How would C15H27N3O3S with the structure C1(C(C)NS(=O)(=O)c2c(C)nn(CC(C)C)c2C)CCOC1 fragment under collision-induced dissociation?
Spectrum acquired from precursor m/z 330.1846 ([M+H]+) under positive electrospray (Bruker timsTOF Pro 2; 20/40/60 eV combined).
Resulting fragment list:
peakList <- data.frame(mz = c(97.0765, 99.0809, 151.1240, 159.0232, 176.0499, 215.0860, 232.1122, 233.0972, 301.1591, 330.1850),
  intensity = c(4, 6, 3, 23, 6, 100, 9, 16, 5, 31),
  assignment = c("C5H9N2+", "C6H11O+", "C9H15N2+", NA, NA, "C9H15N2O2S+", "C9H18N3O2S+", NA, "C14H25N2O3S+", "C15H28N3O3S+"))
